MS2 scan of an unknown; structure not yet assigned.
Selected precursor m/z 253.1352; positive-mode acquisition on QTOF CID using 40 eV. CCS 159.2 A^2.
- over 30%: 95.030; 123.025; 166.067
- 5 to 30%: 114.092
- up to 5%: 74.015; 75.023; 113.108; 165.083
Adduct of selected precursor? [M+H]+. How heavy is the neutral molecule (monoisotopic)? 252.1274. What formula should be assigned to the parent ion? C13H18FN2O2+. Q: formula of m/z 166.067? C9H9FNO+. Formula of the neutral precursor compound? C13H17FN2O2. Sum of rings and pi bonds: 6. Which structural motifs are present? amide, benzene ring, aryl fluoride. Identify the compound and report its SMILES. CC(C)C(=O)NCCNC(=O)c1ccc(F)cc1.
